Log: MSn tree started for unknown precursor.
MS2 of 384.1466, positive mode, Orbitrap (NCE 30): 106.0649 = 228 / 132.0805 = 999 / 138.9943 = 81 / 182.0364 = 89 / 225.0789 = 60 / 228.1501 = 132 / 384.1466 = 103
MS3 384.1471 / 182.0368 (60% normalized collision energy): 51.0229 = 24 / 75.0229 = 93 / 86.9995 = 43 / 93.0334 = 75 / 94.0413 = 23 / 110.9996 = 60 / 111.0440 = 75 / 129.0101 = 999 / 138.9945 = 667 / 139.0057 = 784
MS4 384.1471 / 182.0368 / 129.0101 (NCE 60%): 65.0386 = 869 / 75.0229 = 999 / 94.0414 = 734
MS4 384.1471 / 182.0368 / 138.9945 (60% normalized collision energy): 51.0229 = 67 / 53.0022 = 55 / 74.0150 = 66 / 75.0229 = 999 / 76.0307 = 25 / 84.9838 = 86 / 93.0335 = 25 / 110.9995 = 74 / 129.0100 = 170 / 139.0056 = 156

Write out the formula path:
C21H23ClN3O2+, minus C12H14N2O gives C9H9ClNO+, minus C3H3N gives C6H6ClO+
C21H23ClN3O2+, minus C12H14N2O gives C9H9ClNO+, minus C2H5N gives C7H4ClO+
adduct: [M+H]+
formula: C21H22ClN3O2
smiles: O=C1Nc2ccccc2CCC1N1CCN(C(=O)c2cccc(Cl)c2)CC1
